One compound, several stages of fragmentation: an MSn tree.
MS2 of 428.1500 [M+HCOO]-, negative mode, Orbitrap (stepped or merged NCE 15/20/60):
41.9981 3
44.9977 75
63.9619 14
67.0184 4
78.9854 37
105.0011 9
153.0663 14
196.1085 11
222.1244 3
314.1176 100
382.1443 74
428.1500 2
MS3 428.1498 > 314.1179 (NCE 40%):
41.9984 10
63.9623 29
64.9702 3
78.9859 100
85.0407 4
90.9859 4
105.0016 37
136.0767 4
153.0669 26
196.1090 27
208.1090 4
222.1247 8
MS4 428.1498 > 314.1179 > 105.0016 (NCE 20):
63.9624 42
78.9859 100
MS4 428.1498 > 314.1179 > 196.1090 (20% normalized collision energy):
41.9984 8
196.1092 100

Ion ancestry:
C18H26N3O7S- -(C5H6O3)-> C13H20N3O4S- -(C10H15N3O2)-> C3H5O2S-
C18H26N3O7S- -(C5H6O3)-> C13H20N3O4S- -(C4H6O2S)-> C9H14N3O2-
- Which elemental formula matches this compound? C17H25N3O5S
- Structure, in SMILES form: O=C(NCCN1CCS(=O)(=O)CC1)C1CCCCN1C(=O)c1ccco1
